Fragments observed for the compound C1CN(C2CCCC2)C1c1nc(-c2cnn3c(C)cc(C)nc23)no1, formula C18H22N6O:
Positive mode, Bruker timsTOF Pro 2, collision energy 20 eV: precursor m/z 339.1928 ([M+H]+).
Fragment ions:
5-30%:
271.1314 [C13H15N6O+]; 311.1624 [C16H19N6O+]
above 30% of base peak:
124.1126 [C8H14N+]; 243.0996 [C11H11N6O+]
CCS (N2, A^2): 182.5
